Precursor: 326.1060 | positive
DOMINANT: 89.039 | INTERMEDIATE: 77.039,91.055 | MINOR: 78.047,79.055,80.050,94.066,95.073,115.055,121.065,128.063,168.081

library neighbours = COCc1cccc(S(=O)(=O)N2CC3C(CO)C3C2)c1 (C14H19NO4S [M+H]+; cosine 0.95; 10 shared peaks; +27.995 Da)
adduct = [M+H]+
neutral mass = 325.0984
formula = C15H19NO5S
diagnostic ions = 91.055 = benzyl/tropylium, 77.039 = phenyl
rdbe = 7
groups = carboxylic acid, methoxy, sulfonamide, benzene ring, pyrrolidine
smiles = COCc1cccc(S(=O)(=O)N2C3CCC2C(C(=O)O)C3)c1
instrument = Bruker timsTOF Pro 2
collision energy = 60 eV
ccs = 168.3
